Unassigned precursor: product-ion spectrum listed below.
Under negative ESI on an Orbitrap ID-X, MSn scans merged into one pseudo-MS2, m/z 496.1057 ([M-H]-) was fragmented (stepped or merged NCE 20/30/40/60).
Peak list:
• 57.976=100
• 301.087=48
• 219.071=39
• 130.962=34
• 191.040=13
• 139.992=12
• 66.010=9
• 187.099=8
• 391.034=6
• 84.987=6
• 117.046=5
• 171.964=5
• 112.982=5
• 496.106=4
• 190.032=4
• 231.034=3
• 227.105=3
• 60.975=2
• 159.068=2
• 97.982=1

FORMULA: C22H23N7OS3
SMILES: c1(NC(=O)CSc2nnc(-c3ccc(N)cc3)n2CC)nnc(SCc2cccc(C)c2)s1
